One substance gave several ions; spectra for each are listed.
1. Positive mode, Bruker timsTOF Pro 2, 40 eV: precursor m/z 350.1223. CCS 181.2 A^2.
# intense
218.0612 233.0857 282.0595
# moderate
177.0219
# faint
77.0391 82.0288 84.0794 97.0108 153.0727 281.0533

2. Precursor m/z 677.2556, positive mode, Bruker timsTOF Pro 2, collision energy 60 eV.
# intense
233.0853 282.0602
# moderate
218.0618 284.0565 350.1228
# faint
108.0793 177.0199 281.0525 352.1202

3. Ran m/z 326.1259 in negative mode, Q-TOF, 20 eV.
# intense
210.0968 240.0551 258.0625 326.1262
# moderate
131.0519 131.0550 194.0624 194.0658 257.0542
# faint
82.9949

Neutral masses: 327.1331 from 350.1223 as [M+Na]+; 327.1332 from 677.2556 as [2M+Na]+; 327.1332 from 326.1259 as [M-H]-.
FORMULA: C16H25NO2S2
FRAGMENTS: from the [M-H]- precursor, 240.0551 C11H14NOS2-; 210.0968 C11H16NOS-; 194.0658 C10H12NOS-; 131.0550 C6H11OS-
SMILES: CC(C)(C)C(NC(=O)CS(=O)C1CCCC1)c1cccs1
